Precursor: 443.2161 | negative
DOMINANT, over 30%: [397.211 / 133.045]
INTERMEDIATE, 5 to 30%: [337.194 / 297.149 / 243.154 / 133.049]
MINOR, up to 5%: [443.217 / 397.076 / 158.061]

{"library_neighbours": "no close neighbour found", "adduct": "[M+HCOO]-", "candidate_formulas": "C21H29F3N2O2 (-0.5 ppm), C19H34F3O3P (-4.7 ppm), C15H34N4O6S (-5.0 ppm), C23H30N2O4 (-6.7 ppm), C18H33F3N2O2S (-9.0 ppm); 66 CHNOPSFCl formulas within 10 ppm", "formula": "C21H29F3N2O2", "fragments": "397.211 C21H28F3N2O2-; 158.061 C10H8NO-; 133.045 C9H6F-", "groups": "urea; benzene ring; piperidine; trifluoromethyl", "smiles": "O=C(NCC(Cc1ccccc1)C(F)(F)F)N1CCCC(C2CCCCO2)C1", "instrument": "Bruker timsTOF Pro 2", "collision_energy": "stepped 20/40/60 eV", "ccs": "200.6"}
